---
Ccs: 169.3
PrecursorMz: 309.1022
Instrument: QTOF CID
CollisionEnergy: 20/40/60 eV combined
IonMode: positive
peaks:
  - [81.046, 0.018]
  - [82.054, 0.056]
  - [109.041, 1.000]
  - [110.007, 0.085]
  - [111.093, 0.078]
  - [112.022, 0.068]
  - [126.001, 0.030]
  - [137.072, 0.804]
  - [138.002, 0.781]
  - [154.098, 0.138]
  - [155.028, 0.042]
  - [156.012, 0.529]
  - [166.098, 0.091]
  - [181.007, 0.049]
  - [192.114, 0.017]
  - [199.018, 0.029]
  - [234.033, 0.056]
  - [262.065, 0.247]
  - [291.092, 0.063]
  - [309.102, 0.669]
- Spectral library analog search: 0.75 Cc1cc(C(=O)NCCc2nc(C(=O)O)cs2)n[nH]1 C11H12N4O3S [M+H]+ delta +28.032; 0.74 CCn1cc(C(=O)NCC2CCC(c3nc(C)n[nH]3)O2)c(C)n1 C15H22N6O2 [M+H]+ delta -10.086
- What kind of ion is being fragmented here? [M+H]+
- What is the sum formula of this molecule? C13H16N4O3S
- Precursor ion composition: C13H17N4O3S+
- Compound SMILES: CCn1nc(C)cc1C(=O)NCCc1nc(C(=O)O)cs1
